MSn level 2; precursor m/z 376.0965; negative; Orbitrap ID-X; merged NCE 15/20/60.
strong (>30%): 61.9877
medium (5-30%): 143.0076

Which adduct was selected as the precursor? [M+Cl]-
MolecularFormula: C19H19NO5
Any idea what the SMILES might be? Cc1ccccc1OCC(=O)NCC(O)(c1ccoc1)c1ccco1
